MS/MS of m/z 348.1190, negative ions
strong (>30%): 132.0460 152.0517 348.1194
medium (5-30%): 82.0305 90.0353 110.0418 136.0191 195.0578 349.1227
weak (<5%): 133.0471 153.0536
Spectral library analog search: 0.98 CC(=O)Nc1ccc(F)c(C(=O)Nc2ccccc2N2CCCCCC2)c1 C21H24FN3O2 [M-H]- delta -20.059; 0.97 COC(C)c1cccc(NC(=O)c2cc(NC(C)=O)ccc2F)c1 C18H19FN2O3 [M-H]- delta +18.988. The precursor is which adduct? [M-H]-. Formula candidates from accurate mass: C17H20FN3O2S (+0.7 ppm), C10H20FN9S2 (-1.2 ppm), C10H23ClF2N5O2P (+4.8 ppm), C11H19N5O8 (+8.3 ppm); 73 CHNOPSFCl formulas within 10 ppm. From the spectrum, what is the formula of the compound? C17H20FN3O2S. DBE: 9. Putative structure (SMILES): CC(=O)Nc1ccc(F)c(C(=O)NC(C)c2csc(C(C)C)n2)c1. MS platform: Bruker timsTOF Pro 2. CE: stepped 20/40/60 eV. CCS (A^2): 189.2.
